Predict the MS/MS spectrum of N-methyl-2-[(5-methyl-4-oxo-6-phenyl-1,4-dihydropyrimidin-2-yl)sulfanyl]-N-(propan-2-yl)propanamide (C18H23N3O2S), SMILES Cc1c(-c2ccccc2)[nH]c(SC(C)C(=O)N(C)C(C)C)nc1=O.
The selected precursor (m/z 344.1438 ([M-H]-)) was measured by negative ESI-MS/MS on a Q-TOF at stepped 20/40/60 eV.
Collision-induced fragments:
183.0564 2
185.0721 8
209.0727 2
217.0444 42
228.0489 4
243.0605 13
271.0549 100
344.1443 49
